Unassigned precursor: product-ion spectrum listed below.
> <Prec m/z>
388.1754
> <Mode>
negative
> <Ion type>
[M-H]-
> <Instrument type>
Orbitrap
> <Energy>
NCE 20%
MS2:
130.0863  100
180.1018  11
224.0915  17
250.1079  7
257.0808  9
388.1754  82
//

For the [M-H]- case the neutral comes to 388.1754 + 1.0073 = 389.1827 Da.
Elemental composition C21H27NO6 (-3.0 ppm, RDBE 9), picked from 37 formulas within 5 ppm.
Annotated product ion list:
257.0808 C15H13O4-, loss of C6H13NO2
130.0863 C6H12NO2-, loss of C15H14O4
Substructures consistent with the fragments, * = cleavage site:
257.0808 *C(=O)CCc1c(C)c2ccc(OC)c(C)c2oc1=O
130.0863 *NC(CC(C)C)C(=O)O
Best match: EiM07-28543 (C21H27NO6), SMILES COc1ccc2c(C)c(CCC(=O)NC(CC(C)C)C(=O)O)c(=O)oc2c1C
Which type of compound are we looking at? Organic acids and derivatives > Carboxylic acids and derivatives > Amino acids, peptides, and analogues
